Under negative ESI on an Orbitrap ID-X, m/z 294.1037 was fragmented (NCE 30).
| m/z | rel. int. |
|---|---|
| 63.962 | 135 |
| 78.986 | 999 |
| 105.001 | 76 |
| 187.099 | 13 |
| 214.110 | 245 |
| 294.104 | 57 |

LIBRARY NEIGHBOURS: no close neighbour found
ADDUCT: [M-H]-
FORMULA: C12H17N5O2S
GROUPS: sulfone, pyrimidine
SMILES: CCCc1cc(N2CC(S(C)(=O)=O)C2)n2ncnc2n1
